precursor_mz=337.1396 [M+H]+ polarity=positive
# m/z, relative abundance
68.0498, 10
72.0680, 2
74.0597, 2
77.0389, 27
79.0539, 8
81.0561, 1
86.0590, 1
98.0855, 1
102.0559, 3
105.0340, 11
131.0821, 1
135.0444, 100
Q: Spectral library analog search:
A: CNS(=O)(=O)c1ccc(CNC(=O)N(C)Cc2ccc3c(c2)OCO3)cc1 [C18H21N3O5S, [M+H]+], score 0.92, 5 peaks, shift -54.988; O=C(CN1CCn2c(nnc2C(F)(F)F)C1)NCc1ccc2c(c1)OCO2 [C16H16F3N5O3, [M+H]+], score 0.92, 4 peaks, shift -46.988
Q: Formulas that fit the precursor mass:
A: C16H20N2O6 (+0.6 ppm), C15H15F3N6 (+3.9 ppm), C9H18ClFN10O (-4.3 ppm), C16H20F4O3 (-7.5 ppm); 65 CHNOPSFCl formulas within 10 ppm
Q: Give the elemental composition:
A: C16H20N2O6
Q: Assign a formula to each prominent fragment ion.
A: 135.0444 C8H7O2+, 105.0340 C7H5O+, 79.0539 C6H7+, 77.0389 C6H5+, 68.0498 C4H6N+
Q: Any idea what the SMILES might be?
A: CN(CC(=O)O)C1CN(C(=O)Cc2ccc3c(c2)OCO3)CC1O
Q: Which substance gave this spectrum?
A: 2-{[(4R)-1-[2-(1,3-dioxaindan-5-yl)acetyl]-4-hydroxypyrrolidin-3-yl](methyl)amino}acetic acid
Q: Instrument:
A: Bruker timsTOF Pro 2
Q: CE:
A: 60 eV
Q: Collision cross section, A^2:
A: 175.9
